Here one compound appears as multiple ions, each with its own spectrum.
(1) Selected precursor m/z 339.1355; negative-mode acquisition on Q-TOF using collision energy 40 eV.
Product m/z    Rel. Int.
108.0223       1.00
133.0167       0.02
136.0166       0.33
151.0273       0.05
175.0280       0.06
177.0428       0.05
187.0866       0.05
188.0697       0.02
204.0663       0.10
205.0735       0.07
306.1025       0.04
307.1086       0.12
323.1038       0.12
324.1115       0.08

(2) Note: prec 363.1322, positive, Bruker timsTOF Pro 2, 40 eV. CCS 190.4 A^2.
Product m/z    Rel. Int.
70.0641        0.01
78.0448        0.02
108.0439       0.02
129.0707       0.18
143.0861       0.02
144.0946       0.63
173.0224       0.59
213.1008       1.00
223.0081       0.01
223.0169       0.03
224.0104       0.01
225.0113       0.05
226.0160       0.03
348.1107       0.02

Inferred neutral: 340.1428 from 339.1355 as [M-H]-, 340.1430 from 363.1322 as [M+Na]+
Predicted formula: C19H20N2O4
Fragmentation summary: from the [M+Na]+ precursor, 213.1008 C11H14N2NaO+, 173.0224 C10H5O3+, 129.0707 C10H9+
Report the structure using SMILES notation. COc1cccc(C(=O)NC2CC(C)N(c3ccccc3)C2=O)c1O
